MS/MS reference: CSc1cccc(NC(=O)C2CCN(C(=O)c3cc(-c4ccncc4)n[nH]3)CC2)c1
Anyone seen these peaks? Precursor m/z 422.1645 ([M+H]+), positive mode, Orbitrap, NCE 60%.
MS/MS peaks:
84.0807 11 C5H10N+
89.0385 10
112.0756 28 C6H10NO+
116.0494 100 C8H6N+
144.0444 38 C9H6NO+
172.0505 26 C9H6N3O+
190.0612 75
